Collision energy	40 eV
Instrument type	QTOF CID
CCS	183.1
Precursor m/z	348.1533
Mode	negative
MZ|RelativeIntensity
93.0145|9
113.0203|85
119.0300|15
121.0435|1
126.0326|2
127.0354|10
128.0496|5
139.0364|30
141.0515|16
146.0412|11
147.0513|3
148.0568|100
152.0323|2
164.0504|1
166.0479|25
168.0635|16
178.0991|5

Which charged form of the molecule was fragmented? [M-H]-. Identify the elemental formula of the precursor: C18H20F2N3O2-. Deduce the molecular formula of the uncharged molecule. C18H21F2N3O2. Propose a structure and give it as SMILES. Cc1noc(C)c1CC(C)NC(=O)N1CCc2c(F)ccc(F)c2C1.
